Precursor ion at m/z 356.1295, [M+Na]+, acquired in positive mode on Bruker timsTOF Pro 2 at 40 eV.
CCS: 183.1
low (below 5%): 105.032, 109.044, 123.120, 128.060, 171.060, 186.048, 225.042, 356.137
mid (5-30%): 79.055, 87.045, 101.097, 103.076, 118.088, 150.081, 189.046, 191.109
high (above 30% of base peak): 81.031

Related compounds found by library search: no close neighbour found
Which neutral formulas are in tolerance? C18H23NO3S (+1.2 ppm), C10H19N7O6 (+1.8 ppm), C14H22F2N3O2P (-4.5 ppm), C10H20ClN9O2 (-7.7 ppm), C13H21F2N5OS (-9.6 ppm); 48 CHNOPSFCl formulas within 10 ppm
Composition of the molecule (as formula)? C18H23NO3S
Major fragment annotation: 81.031 C3H6NaO+, 79.055 C6H7+
Which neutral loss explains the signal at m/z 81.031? C15H17NO2S
Which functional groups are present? alcohol; aniline nitrogen; sulfonamide; benzene ring
Report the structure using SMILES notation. CCC(O)CN(c1ccccc1)S(=O)(=O)c1cc(C)ccc1C
